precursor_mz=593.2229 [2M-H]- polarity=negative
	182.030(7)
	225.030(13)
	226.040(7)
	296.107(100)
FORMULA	C13H19N3O3S
SMILES	CC(NC(=O)N1CCCC1)c1ccc(S(N)(=O)=O)cc1
INSTRUMENT	Bruker timsTOF Pro 2
COLLISION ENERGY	20/40/60 eV combined
CCS	234.2
